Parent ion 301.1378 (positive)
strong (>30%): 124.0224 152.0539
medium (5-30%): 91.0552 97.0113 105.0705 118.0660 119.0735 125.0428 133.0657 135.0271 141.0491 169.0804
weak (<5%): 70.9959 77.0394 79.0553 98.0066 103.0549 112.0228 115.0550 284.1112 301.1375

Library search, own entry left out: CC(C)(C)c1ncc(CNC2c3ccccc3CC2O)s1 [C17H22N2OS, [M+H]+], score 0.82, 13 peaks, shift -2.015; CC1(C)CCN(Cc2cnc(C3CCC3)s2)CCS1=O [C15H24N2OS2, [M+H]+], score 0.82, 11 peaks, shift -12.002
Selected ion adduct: [M+H]+
What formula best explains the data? C17H20N2OS
Product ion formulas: 152.0539 C8H10NS+; 135.0271 C8H7S+; 133.0657 C9H9O+; 124.0224 C6H6NS+; 118.0660 C8H8N+
Elucidated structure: OC1Cc2ccccc2C1NCc1cnc(C2CCC2)s1
Which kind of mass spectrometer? Bruker timsTOF Pro 2
Collision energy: stepped 20/40/60 eV
CCS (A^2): 175.4
